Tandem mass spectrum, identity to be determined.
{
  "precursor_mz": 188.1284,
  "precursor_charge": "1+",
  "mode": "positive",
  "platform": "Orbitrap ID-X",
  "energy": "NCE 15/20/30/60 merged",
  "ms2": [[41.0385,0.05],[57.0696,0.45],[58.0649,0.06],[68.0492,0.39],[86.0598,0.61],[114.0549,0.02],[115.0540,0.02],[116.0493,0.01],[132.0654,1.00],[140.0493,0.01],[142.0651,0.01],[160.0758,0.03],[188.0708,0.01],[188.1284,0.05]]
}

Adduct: [M+H]+
Formula: C9H17NO3
Groups: carboxylic acid; secondary amine; pyrrolidine
Smiles: CC(C)(C)OC1CNC(C(=O)O)C1
Name: H-Hyp(tBu)-OH
